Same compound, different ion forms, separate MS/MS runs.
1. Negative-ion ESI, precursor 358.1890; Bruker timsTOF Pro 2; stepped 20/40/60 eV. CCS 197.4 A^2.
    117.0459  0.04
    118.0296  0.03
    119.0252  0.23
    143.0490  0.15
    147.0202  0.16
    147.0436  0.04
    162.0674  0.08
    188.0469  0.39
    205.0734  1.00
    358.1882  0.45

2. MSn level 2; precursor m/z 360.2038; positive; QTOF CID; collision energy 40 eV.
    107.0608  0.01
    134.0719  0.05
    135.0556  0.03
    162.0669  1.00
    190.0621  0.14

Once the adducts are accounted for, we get 359.1963 from 358.1890 as [M-H]-, 359.1965 from 360.2038 as [M+H]+.
Formula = C18H25N5O3
Fragments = from the [M-H]- precursor, 205.0734 C9H9N4O2-, 188.0469 C9H6N3O2-, 162.0674 C8H8N3O-, 119.0252 C6H3N2O-, 117.0459 C7H5N2-
Smiles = N#Cc1c(C)c(C)nn(CC(=O)NC(=O)NC2CCCC(C)C2C)c1=O
